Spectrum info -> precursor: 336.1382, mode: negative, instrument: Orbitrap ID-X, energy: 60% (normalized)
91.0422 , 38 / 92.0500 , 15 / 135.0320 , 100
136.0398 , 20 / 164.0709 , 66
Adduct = [M-H]-
Candidate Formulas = C9H17F6N7 (+1.5 ppm), C16H23N3O3S (-1.6 ppm), C11H23F4N3O2S (+2.3 ppm), C16H26ClF2NS (+3.6 ppm); 23 CHNOPSFCl formulas within 5 ppm
Formula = C16H23N3O3S
Smiles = CCOC(=O)c1ccc(NC(=S)NCCN2CCOCC2)cc1
Name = ethyl 4-({[2-(morpholin-4-yl)ethyl]carbamothioyl}amino)benzoate
